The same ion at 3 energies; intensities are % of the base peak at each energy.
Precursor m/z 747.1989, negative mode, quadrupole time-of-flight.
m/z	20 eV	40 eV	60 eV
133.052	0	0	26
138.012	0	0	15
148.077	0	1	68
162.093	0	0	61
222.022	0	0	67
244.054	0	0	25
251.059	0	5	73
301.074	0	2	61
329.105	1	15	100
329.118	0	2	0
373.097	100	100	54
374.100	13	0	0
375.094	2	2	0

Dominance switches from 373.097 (C19H18ClN2O4-) to 329.105 (C18H18ClN2O2-) across the collision energy range.
Adduct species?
[2M-H]-
What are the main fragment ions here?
373.097 C19H18ClN2O4-, 329.105 C18H18ClN2O2-, 301.074 C16H14ClN2O2-, 251.059 C12H12ClN2O2-, 162.093 C10H12NO-, 148.077 C9H10NO-, 138.012 C7H5ClN-
Elemental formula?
C19H19ClN2O4
Inferred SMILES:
CCN(CC(=O)NCc1ccc(Cl)cc1)C(=O)c1ccc(C(=O)O)cc1
